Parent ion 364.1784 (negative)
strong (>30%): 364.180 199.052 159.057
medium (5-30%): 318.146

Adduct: [M-H]-
Candidate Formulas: C17H32FNO2S2 (-0.5 ppm), C11H25FN9O2P (+1.1 ppm), C20H23N5O2 (+1.4 ppm), C15H24ClN9 (+3.7 ppm), C12H27F4N5OS (-4.3 ppm); 22 CHNOPSFCl formulas within 5 ppm
Formula: C20H23N5O2
Fragments: 199.052 C11H7N2O2-, 159.057 C9H7N2O-
Rdbe: 12
Smiles: Cc1cc(C2CCCN(C(=O)Cn3cc(C(N)=O)c4ccccc43)C2)n[nH]1
Instrument: Orbitrap ID-X
Collision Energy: NCE 20
